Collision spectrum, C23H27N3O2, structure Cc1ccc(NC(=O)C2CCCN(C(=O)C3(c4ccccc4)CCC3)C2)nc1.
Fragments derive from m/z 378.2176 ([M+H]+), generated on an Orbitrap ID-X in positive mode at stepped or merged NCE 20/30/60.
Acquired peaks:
84.0805:141 91.0539:361 103.0539:351 109.0757:94 112.0754:311 116.0618:58 117.0697:32 121.0759:20 129.0695:71 130.0285:62 131.0853:999 145.0394:57 163.0499:27 202.1338:27 220.1448:30 233.0925:85 242.1541:155 270.1494:128 378.2185:348
